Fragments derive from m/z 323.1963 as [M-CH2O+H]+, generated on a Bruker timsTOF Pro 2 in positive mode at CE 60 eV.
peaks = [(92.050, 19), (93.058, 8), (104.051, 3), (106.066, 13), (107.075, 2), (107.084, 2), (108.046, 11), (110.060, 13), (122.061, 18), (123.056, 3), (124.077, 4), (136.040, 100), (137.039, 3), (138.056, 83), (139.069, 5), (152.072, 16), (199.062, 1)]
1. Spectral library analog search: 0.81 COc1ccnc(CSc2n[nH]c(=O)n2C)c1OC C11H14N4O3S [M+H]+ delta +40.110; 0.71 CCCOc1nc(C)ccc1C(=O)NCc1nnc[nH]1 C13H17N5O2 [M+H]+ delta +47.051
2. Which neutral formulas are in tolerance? C16H30F2N2O2S (0.0 ppm), C18H28N2O5 (-0.7 ppm), C17H33ClO5 (-5.9 ppm), C16H27F3N2O3 (+6.3 ppm), C18H37ClS2 (-8.3 ppm); 36 CHNOPSFCl formulas within 10 ppm
3. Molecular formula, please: C18H28N2O5
4. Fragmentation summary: 152.072 C8H10NO2+, 138.056 C7H8NO2+, 136.040 C7H6NO2+, 122.061 C7H8NO+, 92.050 C6H6N+
5. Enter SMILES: COC(=O)C1CC2C(CCC(C)N2C(=O)C2CCCN(C(C)=O)C2)O1
